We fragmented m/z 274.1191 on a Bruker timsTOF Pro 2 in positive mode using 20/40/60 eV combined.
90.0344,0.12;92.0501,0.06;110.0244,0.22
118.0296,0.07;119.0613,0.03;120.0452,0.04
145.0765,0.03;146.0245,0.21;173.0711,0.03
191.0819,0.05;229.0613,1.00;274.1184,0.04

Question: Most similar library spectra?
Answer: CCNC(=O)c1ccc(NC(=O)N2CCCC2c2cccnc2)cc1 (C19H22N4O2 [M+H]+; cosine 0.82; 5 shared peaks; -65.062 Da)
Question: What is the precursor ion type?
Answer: [M+H]+
Question: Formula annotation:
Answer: C14H15N3O3
Question: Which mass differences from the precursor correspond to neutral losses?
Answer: C2H7N (dimethylamine or ethylamine) to 229.0613
Question: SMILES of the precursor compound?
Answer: CCNC(=O)c1cccc(NC(=O)c2cc(C)on2)c1
